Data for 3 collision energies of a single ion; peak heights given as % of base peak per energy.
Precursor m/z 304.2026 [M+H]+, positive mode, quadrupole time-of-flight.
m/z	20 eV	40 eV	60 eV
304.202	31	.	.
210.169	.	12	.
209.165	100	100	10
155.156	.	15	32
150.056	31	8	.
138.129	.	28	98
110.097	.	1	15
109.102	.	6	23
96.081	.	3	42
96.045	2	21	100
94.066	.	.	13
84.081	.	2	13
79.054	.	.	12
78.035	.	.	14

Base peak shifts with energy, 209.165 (C12H21N2O+) first, then 96.045 (C5H6NO+) at the top of the ramp.
Major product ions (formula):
209.165 C12H21N2O+, 155.156 C9H19N2+, 150.056 C8H8NO2+, 138.129 C9H16N+, 110.097 C7H12N+, 109.102 C8H13+, 96.081 C6H10N+, 96.045 C5H6NO+
Empirical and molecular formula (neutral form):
C17H25N3O2
Deduced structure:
CC1CC2(CCNCC2)CN1C(=O)CCn1ccccc1=O
